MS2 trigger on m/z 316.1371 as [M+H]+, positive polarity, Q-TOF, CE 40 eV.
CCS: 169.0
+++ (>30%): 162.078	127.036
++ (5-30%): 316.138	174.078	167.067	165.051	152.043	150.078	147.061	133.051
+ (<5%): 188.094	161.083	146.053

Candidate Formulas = C16H15F2N5 (+0.9 ppm), C15H22FNO3S (-2.0 ppm), C11H22FNO8 (-9.9 ppm); 41 CHNOPSFCl formulas within 10 ppm
Formula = C16H15F2N5
Precursor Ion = C16H16F2N5+
Rdbe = 11
Groups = benzene ring, pyrazole, pyrimidine, aryl fluoride
Smiles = c1cc(F)c(F)cc1CC1CN(c2ncnc3c2cnn3C)C1
